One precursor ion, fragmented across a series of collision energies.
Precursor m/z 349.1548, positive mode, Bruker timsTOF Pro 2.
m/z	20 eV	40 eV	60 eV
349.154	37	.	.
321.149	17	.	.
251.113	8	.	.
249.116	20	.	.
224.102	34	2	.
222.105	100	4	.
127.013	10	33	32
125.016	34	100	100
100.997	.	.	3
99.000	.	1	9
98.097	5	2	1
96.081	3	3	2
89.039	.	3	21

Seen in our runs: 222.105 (C13H17ClN+) tops the low-energy scan, 125.016 (C7H6Cl+) tops the high-energy scan.
Question: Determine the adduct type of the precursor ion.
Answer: [M+H]+
Question: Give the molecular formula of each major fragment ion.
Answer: 249.116 C14H18ClN2+, 222.105 C13H17ClN+, 125.016 C7H6Cl+, 89.039 C7H5+
Question: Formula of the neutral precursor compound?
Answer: C16H21ClN6O
Question: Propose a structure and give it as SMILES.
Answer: O=C(Cn1cnnn1)NCC1CCN(Cc2ccccc2Cl)CC1
